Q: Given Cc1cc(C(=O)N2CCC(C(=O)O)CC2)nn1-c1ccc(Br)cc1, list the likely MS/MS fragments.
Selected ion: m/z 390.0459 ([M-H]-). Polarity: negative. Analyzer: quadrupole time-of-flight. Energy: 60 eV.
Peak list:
{"mz": [78.9185, 168.0329, 193.9635], "RelativeIntensity": [100, 9, 19]}
Ion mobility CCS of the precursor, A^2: 201.0
